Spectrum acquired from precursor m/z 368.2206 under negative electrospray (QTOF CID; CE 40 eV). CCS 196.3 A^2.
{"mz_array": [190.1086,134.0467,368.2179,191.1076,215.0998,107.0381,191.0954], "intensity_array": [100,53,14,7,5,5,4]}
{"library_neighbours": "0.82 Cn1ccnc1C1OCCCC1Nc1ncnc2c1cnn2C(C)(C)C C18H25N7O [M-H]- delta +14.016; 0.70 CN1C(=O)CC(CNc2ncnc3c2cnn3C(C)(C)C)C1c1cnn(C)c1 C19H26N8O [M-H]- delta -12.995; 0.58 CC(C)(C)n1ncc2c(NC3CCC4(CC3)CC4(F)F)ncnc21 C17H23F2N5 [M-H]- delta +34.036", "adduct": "[M-H]-", "formula": "C19H27N7O", "rdbe": "10", "groups": "imidazole; pyrazole; pyrimidine", "smiles": "C1(Nc2ncnc3c2cnn3C(C)(C)C)CCCOC1c1nccn1CC", "name": "1-tert-butyl-N-[(2S,3S)-2-(1-ethyl-1H-imidazol-2-yl)oxan-3-yl]-1H-pyrazolo[3,4-d]pyrimidin-4-amine"}
